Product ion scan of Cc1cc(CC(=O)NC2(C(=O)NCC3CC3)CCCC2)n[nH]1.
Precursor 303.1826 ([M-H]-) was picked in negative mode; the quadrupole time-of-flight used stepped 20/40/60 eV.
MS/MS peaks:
strong (>30%): 181.1348 [C10H17N2O-] 303.1825 [C16H23N4O2-] 207.1141 [C11H15N2O2-] 285.1723 [C16H21N4O-] 121.0409 [C6H5N2O-]
medium (5-30%): 95.0618 [C5H7N2-] 119.0492 [C8H7O-] 164.1085 [C10H14NO-] 110.0612 [C6H8NO-] 93.0460 [C5H5N2-]
weak (<5%): 82.0663 [C5H8N-]
